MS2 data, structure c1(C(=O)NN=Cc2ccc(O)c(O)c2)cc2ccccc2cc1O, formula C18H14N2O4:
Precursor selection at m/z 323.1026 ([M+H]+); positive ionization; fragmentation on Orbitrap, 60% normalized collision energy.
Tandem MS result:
[
43.0290,9
55.0177,4
81.0332,14
108.0441,9
109.0282,7
115.0540,69
123.0439,6
124.0517,6
127.0388,9
136.0392,28
137.0345,18
145.0648,5
153.0658,37
161.0597,11
170.0602,5
171.0441,100
]
